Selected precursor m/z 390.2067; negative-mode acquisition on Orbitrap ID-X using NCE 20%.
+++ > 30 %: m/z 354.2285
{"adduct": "[M+Cl]-", "candidate_formulas": "C20H29N5O (+0.2 ppm), C12H31ClFN9 (-0.6 ppm), C12H33N7O3S (+2.1 ppm), C18H34N3O2P (-4.4 ppm), C17H35F2NO2S (+4.6 ppm); 11 CHNOPSFCl formulas within 5 ppm", "formula": "C20H29N5O", "fragments": "354.2285 C20H28N5O-", "smiles": "C1C(CC)N(C(=O)Nc2cc(CCC)nn2C)Cc2ccccc2N1C"}
